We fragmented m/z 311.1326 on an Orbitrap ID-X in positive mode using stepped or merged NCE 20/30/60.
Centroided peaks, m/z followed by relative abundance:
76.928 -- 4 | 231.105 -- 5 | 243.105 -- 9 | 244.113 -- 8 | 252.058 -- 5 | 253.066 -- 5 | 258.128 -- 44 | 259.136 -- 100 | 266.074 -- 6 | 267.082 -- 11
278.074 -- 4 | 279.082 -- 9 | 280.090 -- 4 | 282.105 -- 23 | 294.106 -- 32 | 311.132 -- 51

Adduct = [M+H]+
Formula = C19H19ClN2
Class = Organoheterocyclic compounds / Benzocycloheptapyridines
Name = Desloratadine
Smiles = Clc1ccc2c(c1)CCc1cccnc1C2=C1CCNCC1
